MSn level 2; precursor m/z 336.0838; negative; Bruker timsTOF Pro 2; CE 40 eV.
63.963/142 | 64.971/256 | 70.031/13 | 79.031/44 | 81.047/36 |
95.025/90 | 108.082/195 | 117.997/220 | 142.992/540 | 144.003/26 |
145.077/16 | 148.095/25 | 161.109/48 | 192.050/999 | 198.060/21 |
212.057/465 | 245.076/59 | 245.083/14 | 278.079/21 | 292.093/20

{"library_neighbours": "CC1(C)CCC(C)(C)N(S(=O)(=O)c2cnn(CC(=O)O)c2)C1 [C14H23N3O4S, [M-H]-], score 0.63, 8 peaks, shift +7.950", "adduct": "[M-H]-", "candidate_formulas": "C12H17F2N3O4S (+0.9 ppm), C16H20NO3PS (+2.7 ppm), C13H13F2N7S (-3.1 ppm), C23H15NS (-4.3 ppm), C11H15N9S2 (+5.6 ppm); 85 CHNOPSFCl formulas within 10 ppm", "formula": "C12H17F2N3O4S", "fragments": "212.057 C7H12F2NO2S-, 192.050 C7H11FNO2S-, 142.992 C4H3N2O2S-, 117.997 C3H4NO2S-, 108.082 C7H10N-, 95.025 C4H3N2O-, 64.971 HO2S-, 63.963 O2S-", "smiles": "CC1CN(S(=O)(=O)c2cnn(CC(=O)O)c2)CC(C)C1(F)F"}
